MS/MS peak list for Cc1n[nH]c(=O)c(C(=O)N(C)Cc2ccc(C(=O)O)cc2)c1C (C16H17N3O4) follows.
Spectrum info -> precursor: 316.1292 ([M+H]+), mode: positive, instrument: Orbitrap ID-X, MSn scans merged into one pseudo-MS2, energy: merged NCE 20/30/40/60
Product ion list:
51.0229 : 12 | 77.0385 : 23 (C6H5+) | 79.0541 : 13 (C6H7+)
95.0491 : 42 (C6H7O+) | 107.0490 : 95 (C7H7O+) | 135.0439 : 100 (C8H7O2+)
169.0608 : 13 | 316.1293 : 9 (C16H18N3O4+)
